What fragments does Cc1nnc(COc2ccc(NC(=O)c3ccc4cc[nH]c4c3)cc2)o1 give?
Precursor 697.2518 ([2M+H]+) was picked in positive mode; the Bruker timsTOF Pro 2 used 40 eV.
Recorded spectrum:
strong (>30%): 349.1302
medium (5-30%): 144.0447
weak (<5%): 118.0642 232.0746
